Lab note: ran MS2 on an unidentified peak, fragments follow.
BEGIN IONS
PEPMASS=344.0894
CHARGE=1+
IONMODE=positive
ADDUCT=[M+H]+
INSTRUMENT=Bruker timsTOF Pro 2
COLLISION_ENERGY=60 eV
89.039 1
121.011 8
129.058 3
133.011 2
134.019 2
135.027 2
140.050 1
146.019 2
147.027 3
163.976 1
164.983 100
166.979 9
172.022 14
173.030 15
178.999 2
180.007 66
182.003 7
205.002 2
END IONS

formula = C17H17N3OS2
smiles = CSc1ccc(-c2csc(Cn3c(C)cc(C)nc3=O)n2)cc1
name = 4,6-dimethyl-1-({4-[4-(methylsulfanyl)phenyl]-1,3-thiazol-2-yl}methyl)-1,2-dihydropyrimidin-2-one
